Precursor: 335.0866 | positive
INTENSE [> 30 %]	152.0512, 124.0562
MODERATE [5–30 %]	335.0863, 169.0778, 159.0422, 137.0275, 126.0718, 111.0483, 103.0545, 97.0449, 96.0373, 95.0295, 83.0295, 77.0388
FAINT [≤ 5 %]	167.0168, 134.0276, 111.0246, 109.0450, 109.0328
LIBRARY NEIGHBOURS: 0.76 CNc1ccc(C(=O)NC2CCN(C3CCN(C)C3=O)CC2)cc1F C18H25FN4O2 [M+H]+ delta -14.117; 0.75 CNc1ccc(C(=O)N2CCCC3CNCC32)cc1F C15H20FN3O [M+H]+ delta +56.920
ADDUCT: [M+H]+
NEUTRAL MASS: 334.0787
FORMULA: C16H15FN2O3S
FRAGMENTS: 152.0512 C8H7FNO+; 126.0718 C7H9FN+; 124.0562 C7H7FN+
RDBE: 10
SMILES: CN(C(=O)NC1CS(=O)(=O)c2ccccc21)c1ccc(F)cc1
INSTRUMENT: Bruker timsTOF Pro 2
COLLISION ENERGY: stepped 20/40/60 eV
CCS: 172.3
